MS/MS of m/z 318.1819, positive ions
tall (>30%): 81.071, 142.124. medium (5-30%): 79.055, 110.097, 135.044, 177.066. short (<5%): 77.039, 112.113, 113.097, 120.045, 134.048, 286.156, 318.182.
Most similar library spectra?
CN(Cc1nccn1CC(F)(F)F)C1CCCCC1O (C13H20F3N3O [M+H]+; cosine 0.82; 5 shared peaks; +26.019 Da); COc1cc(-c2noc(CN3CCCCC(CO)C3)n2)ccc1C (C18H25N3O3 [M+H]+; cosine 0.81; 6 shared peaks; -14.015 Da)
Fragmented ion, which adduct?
[M+H]+
Formula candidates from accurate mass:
C17H23N3O3 (+2.2 ppm), C15H28NO4P (-3.1 ppm), C11H25F2N3O5 (-5.1 ppm), C10H20FN9O2 (+7.0 ppm); 22 CHNOPSFCl formulas within 10 ppm
MolecularFormula:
C17H23N3O3
Structure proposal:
COc1ccccc1-c1nnc(CNC2CCCCC2OC)o1
Name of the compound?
(1R,2R)-2-methoxy-N-{[5-(2-methoxyphenyl)-1,3,4-oxadiazol-2-yl]methyl}cyclohexan-1-amine
Instrument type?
Bruker timsTOF Pro 2
CE:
20/40/60 eV combined
Collision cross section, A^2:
178.9
